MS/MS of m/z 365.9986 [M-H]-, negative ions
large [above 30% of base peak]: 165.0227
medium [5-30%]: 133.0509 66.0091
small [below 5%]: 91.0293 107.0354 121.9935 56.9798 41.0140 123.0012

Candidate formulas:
C15H8F3N3OS2 (-0.6 ppm), C14H11Cl2N5OS (-0.7 ppm), C14H4F3N3O6 (+1.8 ppm), C12H15ClNO6PS (+3.4 ppm); 75 CHNOPSFCl formulas within 5 ppm
Which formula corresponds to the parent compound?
C14H11Cl2N5OS
Candidate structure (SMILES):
Cc1cc(SCC(=O)Nc2c(Cl)cccc2Cl)n2cnnc2n1
Putative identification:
N-(2,6-dichlorophenyl)-2-[(7-methyl[1,2,4]triazolo[4,3-a]pyrimidin-5-yl)sulfanyl]acetamide
Instrument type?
Orbitrap ID-X
Collision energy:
NCE 60%
